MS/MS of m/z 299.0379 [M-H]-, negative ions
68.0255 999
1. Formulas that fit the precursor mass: C11H13ClN4O2S (+1.3 ppm), C13H10F2O6 (+2.1 ppm), C10H18Cl2N2O2S (-4.8 ppm), C14H9FN4OS (-9.8 ppm); 65 CHNOPSFCl formulas within 10 ppm
2. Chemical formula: C11H13ClN4O2S
3. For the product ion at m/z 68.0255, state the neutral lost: C9H10ClNO2S
4. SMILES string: CC(Cn1cncn1)NS(=O)(=O)c1ccc(Cl)cc1
5. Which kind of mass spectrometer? Bruker timsTOF Pro 2
6. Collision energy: 40 eV
7. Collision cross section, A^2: 162.6
